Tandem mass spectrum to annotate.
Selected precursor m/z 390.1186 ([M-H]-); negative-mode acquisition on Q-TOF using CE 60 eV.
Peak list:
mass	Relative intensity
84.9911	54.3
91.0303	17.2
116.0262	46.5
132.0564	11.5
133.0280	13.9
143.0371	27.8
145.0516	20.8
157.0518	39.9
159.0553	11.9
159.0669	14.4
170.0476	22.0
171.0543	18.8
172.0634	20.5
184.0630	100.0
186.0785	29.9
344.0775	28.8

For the [M-H]- case the neutral comes to 390.1186 + 1.0073 = 391.1259 Da.
124 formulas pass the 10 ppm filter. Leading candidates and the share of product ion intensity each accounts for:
C18H16F3N5O2 +0.7 ppm, 100%
C19H21NO8 -2.1 ppm, 96%
C15H17F4N5O3 -2.2 ppm, 100%
C14H18N9O3P -2.9 ppm, 100%
Spectrum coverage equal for C18H16F3N5O2 and C15H17F4N5O3. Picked C18H16F3N5O2, +0.7 ppm, RDBE 12.
Explained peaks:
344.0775 C16H9F3N5O-, loss of C2H6O
186.0785 C9H8N5-, loss of C9H7F3O2
184.0630 C9H6N5-, loss of C9H9F3O2
157.0518 C8H5N4-, loss of C10H10F3NO2
84.9911 CF3O-, loss of C17H15N5O
It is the C18H16F3N5O2 compound drawn as c1(OC(F)(F)F)cccc(C2CN(c3ncnc4nc(N)ccc34)CCO2)c1.
